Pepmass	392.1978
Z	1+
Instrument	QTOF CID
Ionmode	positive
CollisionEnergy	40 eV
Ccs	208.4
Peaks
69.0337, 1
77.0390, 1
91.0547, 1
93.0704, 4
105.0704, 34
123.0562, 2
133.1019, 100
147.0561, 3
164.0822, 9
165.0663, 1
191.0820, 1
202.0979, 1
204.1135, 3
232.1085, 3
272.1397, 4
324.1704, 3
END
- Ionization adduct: [M+H]+
- Anyone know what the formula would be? C23H25N3O3
- Compound: N-{4-[(5-cyclopropyl-1,2,4-oxadiazol-3-yl)methoxy]phenyl}-2-methyl-2-(4-methylphenyl)propanamide
- Tentative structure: Cc1ccc(C(C)(C)C(=O)Nc2ccc(OCc3noc(C4CC4)n3)cc2)cc1
